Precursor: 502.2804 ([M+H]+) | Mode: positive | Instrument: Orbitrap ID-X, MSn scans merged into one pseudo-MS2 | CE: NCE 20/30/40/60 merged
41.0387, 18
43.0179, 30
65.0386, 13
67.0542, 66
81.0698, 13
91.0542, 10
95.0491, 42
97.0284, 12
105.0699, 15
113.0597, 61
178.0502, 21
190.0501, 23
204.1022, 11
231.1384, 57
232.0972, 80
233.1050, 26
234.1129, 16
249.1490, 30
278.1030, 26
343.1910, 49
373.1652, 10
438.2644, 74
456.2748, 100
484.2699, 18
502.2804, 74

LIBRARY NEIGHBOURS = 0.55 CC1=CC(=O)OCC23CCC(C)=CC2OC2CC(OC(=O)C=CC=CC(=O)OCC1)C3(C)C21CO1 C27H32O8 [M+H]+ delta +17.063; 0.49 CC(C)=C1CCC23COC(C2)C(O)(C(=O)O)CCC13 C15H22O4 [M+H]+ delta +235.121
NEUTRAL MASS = 501.2727
FORMULA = C28H39NO7
FRAGMENTS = 456.2748 C27H38NO5+; 438.2644 C27H36NO4+; 232.0972 C13H14NO3+; 113.0597 C6H9O2+; 67.0542 C5H7+
NEUTRAL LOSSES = CH2O2 (formic acid (or H2O + CO)) to 456.2748
NP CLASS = Terpenoids / Pseudoalkaloids
SMILES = CC(C)C(C(=O)O)N1Cc2c(cc(O)c3c2OC2(C3)C(C)CCC3C(C)(C)C(O)C(O)CC32C)C1=O
REPORTED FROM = Stachybotrys chartarum
